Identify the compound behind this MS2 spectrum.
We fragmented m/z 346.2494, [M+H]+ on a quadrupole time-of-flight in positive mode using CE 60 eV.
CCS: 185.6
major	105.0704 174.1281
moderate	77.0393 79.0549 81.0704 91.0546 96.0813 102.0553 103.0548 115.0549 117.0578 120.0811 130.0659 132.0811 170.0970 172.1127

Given [M+H]+, one obtains M = 346.2494 - 1.0073 = 345.2421 Da.
Mass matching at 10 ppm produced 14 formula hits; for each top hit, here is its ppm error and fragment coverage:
C20H31N3O2 +1.4 ppm, 100%
C13H28FN9O +5.9 ppm, 45%
C15H29F2N7 -9.1 ppm, 45%
C16H27N9 +9.2 ppm, 95%
Fragment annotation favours C20H31N3O2, with a +1.4 ppm error and RDBE of 7.
So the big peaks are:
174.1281 C12H16N+, loss of C8H16N2O2
172.1127 C12H14N+, loss of C8H18N2O2
132.0811 C9H10N+, loss of C11H22N2O2
130.0659 C9H8N+, loss of C11H24N2O2
105.0704 C8H9+, loss of C12H23N3O2
96.0813 C6H10N+, loss of C14H22N2O2
91.0546 C7H7+, loss of C13H25N3O2; benzyl/tropylium
Here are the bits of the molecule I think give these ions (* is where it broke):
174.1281 *C(CN1CCCC1)c1ccccc1
172.1127 *C(CN1CCCC1)c1ccccc1
105.0704 *CC(*)c1ccccc1
91.0546 *C(*)c1ccccc1
Match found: C20H31N3O2 / COCC1CCCN(C(=O)NC(CN2CCCC2)c2ccccc2)C1
